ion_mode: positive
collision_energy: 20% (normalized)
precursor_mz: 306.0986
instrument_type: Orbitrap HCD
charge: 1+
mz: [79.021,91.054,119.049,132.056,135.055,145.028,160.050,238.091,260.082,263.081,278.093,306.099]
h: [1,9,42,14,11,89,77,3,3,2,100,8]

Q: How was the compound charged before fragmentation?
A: [M+H]+
Q: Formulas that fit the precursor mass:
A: C16H11N5O2 (+0.2 ppm), C11H14F3N5S (-2.9 ppm), C7H17ClFN5O5 (+3.6 ppm); 23 CHNOPSFCl formulas within 5 ppm
Q: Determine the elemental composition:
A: C16H11N5O2
Q: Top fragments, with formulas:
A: 145.028 C9H5O2+, 119.049 C8H7O+, 91.054 C7H7+
Q: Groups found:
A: amide; benzene ring; furan
Q: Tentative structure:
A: O=C(Nc1cccc(-c2nn[nH]n2)c1)c1cc2ccccc2o1
Q: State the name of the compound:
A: N-[3-(1H-1,2,3,4-tetrazol-5-yl)phenyl]-1-benzofuran-2-carboxamide
